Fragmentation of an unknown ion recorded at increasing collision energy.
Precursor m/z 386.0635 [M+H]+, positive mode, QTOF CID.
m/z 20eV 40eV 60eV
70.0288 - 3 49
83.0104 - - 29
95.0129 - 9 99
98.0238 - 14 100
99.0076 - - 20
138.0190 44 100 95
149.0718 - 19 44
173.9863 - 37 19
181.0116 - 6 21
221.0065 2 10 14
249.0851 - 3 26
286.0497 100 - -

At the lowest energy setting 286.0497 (C10H12N3O5S+) is the base peak; at the highest, 98.0238 (C4H4NO2+) is.
Fragment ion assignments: 286.0497 C10H12N3O5S+; 98.0238 C4H4NO2+; 95.0129 C5H3O2+; 83.0104 C2H2F3+; 70.0288 C3H4NO+
Which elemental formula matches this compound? C12H14F3N3O6S
Top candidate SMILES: NC(=O)c1ccc(S(=O)(=O)N2CCN(C(=O)OCC(F)(F)F)CC2)o1
Chemical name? 2,2,2-trifluoroethyl 4-[(5-carbamoylfuran-2-yl)sulfonyl]piperazine-1-carboxylate
